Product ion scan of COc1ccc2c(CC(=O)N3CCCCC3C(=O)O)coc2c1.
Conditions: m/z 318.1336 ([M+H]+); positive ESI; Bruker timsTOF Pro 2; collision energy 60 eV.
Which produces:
strong (>30%): 84.0812 118.0415 133.0657 161.0603
medium (5-30%): 77.0389 79.0548 89.0393 90.0466 103.0551 146.0364
weak (<5%): 82.0658 101.0393 105.0702 128.0693 130.0874
CCS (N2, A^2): 174.3
